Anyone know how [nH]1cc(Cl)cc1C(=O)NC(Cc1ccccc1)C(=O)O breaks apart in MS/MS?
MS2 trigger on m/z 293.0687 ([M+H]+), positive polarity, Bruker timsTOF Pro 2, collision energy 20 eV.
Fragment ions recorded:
[120.081, 100%] [C8H10N+] [127.990, 10%] [C5H3ClNO+] [166.087, 67%] [C9H12NO2+] [247.063, 7%] [C13H12ClN2O+]
CCS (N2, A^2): 160.9
